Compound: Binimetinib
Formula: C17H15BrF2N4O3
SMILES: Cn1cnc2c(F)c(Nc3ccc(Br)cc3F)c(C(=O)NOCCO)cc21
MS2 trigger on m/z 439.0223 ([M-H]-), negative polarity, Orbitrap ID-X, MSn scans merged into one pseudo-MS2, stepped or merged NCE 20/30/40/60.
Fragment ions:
[78.9184, 100%] [Br-]|[376.9844, 24%] [C15H8BrF2N4O-]|[439.0211, 17%] [C17H14BrF2N4O3-]|[356.9780, 15%] [C15H7BrFN4O-]
[357.9857, 12%]|[361.9607, 10%]|[161.0149, 8%]|[133.0203, 7%]
[358.9938, 6%] [C15H9BrFN4O-]|[336.9717, 6%] [C15H6BrN4O-]|[341.9544, 4%]|[355.9702, 3%]
[189.0210, 3%]|[41.9980, 3%] [CNO-]|[328.9832, 2%] [C14H7BrFN4-]
